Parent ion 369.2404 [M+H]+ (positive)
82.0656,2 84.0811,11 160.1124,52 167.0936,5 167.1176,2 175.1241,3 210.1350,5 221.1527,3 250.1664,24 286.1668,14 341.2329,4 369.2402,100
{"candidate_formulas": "C22H31F3O (+1.1 ppm), C17H29FN6O2 (-1.3 ppm), C20H28N6O (+1.8 ppm), C17H34F2N2O2S (+6.0 ppm), C19H35F3OS (-8.0 ppm); 35 CHNOPSFCl formulas within 10 ppm", "formula": "C20H28N6O", "precursor_ion": "C20H29N6O+", "smiles": "C(=O)(c1nnn(C2CCNCC2)c1C)N1Cc2ccccc2N(C)CC1C", "instrument": "Bruker timsTOF Pro 2", "collision_energy": "20 eV", "ccs": "194.0"}
